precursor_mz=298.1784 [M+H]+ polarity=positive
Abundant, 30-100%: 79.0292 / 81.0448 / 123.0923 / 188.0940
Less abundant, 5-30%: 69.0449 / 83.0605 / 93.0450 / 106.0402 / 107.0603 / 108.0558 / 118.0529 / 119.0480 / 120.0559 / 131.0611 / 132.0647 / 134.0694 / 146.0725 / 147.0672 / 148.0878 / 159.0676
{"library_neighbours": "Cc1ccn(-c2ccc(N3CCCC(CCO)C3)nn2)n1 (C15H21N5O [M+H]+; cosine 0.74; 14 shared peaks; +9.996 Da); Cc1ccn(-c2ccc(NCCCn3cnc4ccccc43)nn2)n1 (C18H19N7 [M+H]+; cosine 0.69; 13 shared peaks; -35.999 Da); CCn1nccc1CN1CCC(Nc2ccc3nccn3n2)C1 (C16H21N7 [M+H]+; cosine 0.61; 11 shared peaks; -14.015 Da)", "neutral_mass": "297.1702", "formula": "C15H19N7", "fragments": "123.0923 C7H11N2+, 81.0448 C4H5N2+, 79.0292 C4H3N2+", "name": "6-(3-methyl-1H-pyrazol-1-yl)-N-[2-methyl-3-(1H-pyrazol-1-yl)propyl]pyridazin-3-amine", "smiles": "Cc1ccn(-c2ccc(NCC(C)Cn3cccn3)nn2)n1", "instrument": "Bruker timsTOF Pro 2", "collision_energy": "60 eV", "ccs": "171.1"}
